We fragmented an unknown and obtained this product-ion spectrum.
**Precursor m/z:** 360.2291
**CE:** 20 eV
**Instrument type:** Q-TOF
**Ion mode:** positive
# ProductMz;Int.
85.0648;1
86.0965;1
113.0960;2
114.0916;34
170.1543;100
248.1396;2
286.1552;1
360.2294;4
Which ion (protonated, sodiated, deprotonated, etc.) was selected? [M+H]+. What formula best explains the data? C20H29N3O3. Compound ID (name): N-{[3-(4-ethoxyphenyl)-1,2,4-oxadiazol-5-yl]methyl}-N-ethyl-2,2-dimethyloxan-4-amine. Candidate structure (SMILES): CCOc1ccc(-c2noc(CN(CC)C3CCOC(C)(C)C3)n2)cc1.
